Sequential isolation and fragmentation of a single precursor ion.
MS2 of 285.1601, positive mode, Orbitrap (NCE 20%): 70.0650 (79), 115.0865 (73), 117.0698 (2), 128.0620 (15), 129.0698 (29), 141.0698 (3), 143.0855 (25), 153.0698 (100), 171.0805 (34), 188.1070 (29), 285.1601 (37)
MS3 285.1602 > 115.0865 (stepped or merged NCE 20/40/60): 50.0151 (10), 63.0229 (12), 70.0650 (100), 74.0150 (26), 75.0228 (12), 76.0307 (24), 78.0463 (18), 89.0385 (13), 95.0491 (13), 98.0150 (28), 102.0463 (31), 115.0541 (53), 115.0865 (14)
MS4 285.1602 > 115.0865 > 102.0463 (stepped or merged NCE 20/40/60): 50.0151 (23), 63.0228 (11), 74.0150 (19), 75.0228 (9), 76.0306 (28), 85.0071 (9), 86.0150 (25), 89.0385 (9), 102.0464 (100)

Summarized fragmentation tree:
C17H21N2O2+ -(C12H10O)-> C5H11N2O+
Adduct	[M+H]+
Formula	C17H20N2O2
Smiles	C#CCOC1Cc2ccccc2C1NC(=O)C1CCCN1
